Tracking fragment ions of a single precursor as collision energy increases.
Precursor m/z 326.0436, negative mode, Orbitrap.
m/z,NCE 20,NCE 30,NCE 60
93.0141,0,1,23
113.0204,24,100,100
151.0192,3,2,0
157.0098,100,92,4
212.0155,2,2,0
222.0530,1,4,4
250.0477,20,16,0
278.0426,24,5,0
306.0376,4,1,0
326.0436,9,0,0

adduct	[M-H]-
fragments	278.0426 C14H7F3NO2-; 113.0204 C6H3F2-; 93.0141 C6H2F-
formula	C15H9F4NO3
smiles	O=C(COC(=O)c1ccc(F)cc1F)Nc1cc(F)cc(F)c1
